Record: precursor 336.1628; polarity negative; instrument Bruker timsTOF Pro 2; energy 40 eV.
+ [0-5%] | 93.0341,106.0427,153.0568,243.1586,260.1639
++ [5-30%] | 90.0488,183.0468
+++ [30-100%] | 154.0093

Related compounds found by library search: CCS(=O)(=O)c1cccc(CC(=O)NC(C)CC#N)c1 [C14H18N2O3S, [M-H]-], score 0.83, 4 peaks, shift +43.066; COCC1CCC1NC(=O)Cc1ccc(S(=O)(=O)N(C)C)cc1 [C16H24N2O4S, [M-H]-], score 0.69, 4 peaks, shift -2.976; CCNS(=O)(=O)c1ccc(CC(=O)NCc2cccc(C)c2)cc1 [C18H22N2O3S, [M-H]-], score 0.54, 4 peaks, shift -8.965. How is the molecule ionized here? [M-H]-. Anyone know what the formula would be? C18H27NO3S. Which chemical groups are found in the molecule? amide, sulfone, benzene ring. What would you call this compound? N-(2,6-dimethylcyclohexyl)-2-[4-(ethanesulfonyl)phenyl]acetamide. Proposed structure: C1(C)CCCC(C)C1NC(=O)Cc1ccc(S(=O)(=O)CC)cc1.
